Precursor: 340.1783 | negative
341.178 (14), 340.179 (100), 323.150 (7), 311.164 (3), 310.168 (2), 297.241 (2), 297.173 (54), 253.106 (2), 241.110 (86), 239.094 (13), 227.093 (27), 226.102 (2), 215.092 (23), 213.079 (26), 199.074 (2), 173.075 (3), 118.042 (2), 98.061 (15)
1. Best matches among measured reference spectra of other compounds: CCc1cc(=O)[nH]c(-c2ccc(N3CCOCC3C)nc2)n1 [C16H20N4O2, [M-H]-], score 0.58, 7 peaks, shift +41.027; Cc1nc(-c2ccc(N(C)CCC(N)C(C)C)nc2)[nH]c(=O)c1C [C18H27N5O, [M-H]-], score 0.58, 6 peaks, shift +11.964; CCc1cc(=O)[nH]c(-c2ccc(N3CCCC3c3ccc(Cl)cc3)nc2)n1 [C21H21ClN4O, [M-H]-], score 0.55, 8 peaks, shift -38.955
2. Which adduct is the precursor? [M-H]-
3. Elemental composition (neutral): C18H23N5O2
4. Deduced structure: Cc1nc(-c2ccc(N3CC(C(N)=O)CCC3C)nc2)[nH]c(=O)c1C
5. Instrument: Bruker timsTOF Pro 2
6. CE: 40 eV
7. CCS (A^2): 194.2
